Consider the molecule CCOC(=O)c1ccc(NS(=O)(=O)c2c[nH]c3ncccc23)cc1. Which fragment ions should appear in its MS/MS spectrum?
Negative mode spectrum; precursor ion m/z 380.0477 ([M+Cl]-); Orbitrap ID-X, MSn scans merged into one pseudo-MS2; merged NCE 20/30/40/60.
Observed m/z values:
344.071 100
117.046 81
163.063 15
316.038 7
132.032 5
236.056 5
134.024 4
